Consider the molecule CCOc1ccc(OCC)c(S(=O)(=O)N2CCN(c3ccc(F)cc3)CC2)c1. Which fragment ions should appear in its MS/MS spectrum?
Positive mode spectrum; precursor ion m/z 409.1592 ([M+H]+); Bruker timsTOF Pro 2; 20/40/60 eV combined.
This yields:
strong (>30%): 180.1063 138.0719
medium (5-30%): 409.1599 179.0986
Ion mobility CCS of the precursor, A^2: 195.8
